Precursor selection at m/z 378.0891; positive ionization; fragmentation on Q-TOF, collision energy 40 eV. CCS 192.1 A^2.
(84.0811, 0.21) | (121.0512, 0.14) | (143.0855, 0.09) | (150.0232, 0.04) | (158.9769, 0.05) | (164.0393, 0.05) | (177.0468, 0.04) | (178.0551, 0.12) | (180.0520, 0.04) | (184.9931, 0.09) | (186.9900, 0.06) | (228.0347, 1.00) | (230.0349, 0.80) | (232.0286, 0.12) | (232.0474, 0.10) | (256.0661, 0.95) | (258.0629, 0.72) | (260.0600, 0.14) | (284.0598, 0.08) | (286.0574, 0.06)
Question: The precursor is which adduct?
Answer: [M+H]+
Question: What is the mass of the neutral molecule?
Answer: 377.0810
Question: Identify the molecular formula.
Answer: C17H17Cl2N5O
Question: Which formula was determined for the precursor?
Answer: C17H18Cl2N5O+
Question: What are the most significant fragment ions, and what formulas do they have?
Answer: 256.0661 C13H16Cl2N+, 228.0347 C11H12Cl2N+, 178.0551 C11H11Cl+, 121.0512 C5H5N4+, 84.0811 C5H10N+
Question: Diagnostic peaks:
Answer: 84.0811 = tetrahydropyridinium (piperidine type)
Question: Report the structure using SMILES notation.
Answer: CC(C(=O)N1CCC(c2c(Cl)cccc2Cl)CC1)n1cnc(C#N)n1
